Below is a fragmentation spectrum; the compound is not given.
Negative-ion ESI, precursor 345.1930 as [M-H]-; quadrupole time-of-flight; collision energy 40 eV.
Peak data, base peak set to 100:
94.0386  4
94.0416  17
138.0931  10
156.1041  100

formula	C18H26N4O3
smiles	O=C(O)CCC1CCCCN1C(=O)C1CCN(c2cnccn2)CC1
